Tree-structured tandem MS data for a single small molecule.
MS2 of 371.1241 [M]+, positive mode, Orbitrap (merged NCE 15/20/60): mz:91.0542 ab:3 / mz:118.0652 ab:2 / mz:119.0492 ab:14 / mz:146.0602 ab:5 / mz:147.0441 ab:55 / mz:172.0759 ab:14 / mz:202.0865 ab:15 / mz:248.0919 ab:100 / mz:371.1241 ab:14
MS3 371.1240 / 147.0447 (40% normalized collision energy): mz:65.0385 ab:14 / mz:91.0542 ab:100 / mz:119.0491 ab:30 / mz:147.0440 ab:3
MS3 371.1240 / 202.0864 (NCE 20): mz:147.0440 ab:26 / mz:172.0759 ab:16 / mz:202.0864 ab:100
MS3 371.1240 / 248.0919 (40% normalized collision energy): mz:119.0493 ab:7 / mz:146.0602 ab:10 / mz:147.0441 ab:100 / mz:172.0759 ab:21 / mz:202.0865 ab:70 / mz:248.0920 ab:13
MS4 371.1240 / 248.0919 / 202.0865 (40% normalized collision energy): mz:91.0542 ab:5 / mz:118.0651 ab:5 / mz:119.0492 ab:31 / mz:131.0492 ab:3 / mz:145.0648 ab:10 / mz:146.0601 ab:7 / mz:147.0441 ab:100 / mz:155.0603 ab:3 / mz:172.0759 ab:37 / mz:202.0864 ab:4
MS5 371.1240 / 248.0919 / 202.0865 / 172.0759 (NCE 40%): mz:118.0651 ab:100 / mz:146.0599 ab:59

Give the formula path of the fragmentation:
C19H19N2O6+, minus C10H12N2O4 gives C9H7O2+
C19H19N2O6+, minus C7H7NO4 gives C12H12NO2+
C19H19N2O6+, minus C6H5NO2 gives C13H14NO4+, minus CH2O2 gives C12H12NO2+, minus CH2O gives C11H10NO+
{"formula": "C19H19N2O6+", "smiles": "O=C(C=Cc1ccc(O)cc1)NC(CC[n+]1cccc(C(=O)O)c1)C(=O)O"}
